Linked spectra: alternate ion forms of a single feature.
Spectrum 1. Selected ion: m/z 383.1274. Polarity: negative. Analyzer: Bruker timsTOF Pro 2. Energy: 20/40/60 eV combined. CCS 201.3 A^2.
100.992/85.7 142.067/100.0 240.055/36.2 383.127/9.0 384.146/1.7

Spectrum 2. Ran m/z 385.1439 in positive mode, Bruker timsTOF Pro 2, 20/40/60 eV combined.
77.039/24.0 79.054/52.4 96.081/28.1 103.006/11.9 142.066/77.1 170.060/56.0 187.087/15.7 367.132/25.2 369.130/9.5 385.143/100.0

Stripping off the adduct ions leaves 384.1347 from 383.1274 as [M-H]-; 384.1366 from 385.1439 as [M+H]+.
What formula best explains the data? C20H21ClN4O2
Which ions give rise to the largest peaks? from the [M-H]- precursor, 240.055 C10H11ClN3O2-; 142.067 C10H8N-; 100.992 C3H2ClN2-
Which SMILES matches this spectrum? O=C(Cc1ccc2cccnc2c1)NC1CC(Cn2cc(Cl)cn2)CC1O
Assigned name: rac-N-[(1R,2R)-4-[(4-chloro-1H-pyrazol-1-yl)methyl]-2-hydroxycyclopentyl]-2-(quinolin-7-yl)acetamide
